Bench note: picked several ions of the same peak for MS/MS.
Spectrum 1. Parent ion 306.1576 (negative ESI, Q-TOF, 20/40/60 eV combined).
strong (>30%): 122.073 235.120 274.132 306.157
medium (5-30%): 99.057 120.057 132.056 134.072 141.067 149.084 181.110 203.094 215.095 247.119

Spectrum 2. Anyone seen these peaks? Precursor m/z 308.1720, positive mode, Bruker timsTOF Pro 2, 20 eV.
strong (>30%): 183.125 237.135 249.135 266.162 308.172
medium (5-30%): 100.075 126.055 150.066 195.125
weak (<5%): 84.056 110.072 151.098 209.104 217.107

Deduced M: 307.1649 from 306.1576 as [M-H]-, 307.1647 from 308.1720 as [M+H]+.
{"formula": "C14H21N5O3", "fragments": "from the [M-H]- precursor, 274.132 C13H16N5O2-; 235.120 C11H15N4O2-; 203.094 C10H11N4O-; 141.067 C6H9N2O2-; 122.073 C6H8N3-", "smiles": "COC1CC(c2nc(C)n[nH]2)N(C(=O)C2CN(C(C)=O)C2)C1", "name": "1-{3-[(2S,4R)-4-methoxy-2-(3-methyl-1H-1,2,4-triazol-5-yl)pyrrolidine-1-carbonyl]azetidin-1-yl}ethan-1-one"}
